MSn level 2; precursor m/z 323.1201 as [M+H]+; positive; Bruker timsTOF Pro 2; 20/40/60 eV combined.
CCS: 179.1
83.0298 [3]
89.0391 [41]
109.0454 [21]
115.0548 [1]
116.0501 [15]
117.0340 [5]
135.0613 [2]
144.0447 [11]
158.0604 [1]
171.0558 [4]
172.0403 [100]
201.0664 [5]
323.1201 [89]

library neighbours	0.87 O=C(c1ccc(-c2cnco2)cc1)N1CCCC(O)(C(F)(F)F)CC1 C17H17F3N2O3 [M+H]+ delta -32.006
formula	C19H15FN2O2
smiles	O=C(c1ccc(-c2cnco2)cc1)N1CC(c2ccccc2F)C1
